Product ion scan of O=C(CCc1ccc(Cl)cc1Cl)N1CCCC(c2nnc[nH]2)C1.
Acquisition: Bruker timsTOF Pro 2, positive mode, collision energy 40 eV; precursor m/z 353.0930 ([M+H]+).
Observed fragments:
#mz | Intensity | ion
124.088 | 35 | C6H10N3+
136.088 | 2 | 
137.016 | 3 | C8H6Cl+
151.099 | 7 | 
153.114 | 100 | C7H13N4+
158.977 | 14 | C7H5Cl2+
172.993 | 24 | C8H7Cl2+
CCS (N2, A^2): 172.1
